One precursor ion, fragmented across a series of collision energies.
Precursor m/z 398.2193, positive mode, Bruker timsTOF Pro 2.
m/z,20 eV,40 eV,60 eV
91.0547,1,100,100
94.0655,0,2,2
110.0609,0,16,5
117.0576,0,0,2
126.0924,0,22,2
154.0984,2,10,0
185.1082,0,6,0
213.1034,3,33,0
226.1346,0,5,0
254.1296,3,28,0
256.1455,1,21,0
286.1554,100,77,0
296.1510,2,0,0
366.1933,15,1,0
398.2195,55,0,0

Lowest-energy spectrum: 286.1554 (C16H20N3O2+) on top. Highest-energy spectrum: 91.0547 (C7H7+) on top.
What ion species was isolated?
[M+H]+
What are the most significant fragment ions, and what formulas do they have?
366.1933 C20H24N5O2+; 286.1554 C16H20N3O2+; 256.1455 C15H18N3O+; 254.1296 C15H16N3O+; 213.1034 C13H13N2O+; 126.0924 C7H12NO+; 110.0609 C6H8NO+; 91.0547 C7H7+
Molecular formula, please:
C21H27N5O3
Output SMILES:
CCCc1nc(CN2CCC(OC)(c3nc(Cc4ccccc4)no3)CC2)no1
